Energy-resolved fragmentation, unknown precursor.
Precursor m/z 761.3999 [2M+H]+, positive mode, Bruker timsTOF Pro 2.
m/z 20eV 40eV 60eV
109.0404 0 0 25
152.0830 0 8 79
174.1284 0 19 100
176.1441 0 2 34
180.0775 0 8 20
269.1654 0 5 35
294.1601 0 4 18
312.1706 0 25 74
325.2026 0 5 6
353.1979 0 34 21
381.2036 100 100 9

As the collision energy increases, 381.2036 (C20H25N6O2+) gives way to 174.1284 (C12H16N+) as the dominant ion.
Main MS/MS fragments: 381.2036 C20H25N6O2+; 176.1441 C12H18N+; 174.1284 C12H16N+; 109.0404 C5H5N2O+
Molecular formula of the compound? C20H24N6O2
Annotated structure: Cc1nnc(Cn2nnc(C(=O)N3CCC(Cc4ccccc4)CC3)c2C)o1
